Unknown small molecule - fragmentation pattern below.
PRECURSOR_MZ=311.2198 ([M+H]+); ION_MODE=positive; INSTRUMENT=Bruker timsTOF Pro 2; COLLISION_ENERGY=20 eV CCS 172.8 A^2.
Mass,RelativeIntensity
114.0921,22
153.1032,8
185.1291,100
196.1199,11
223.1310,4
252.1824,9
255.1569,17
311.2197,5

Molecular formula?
C14H26N6O2
Tentative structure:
CNC(=O)C1(COC)CCCN1Cc1nnnn1C(C)(C)C
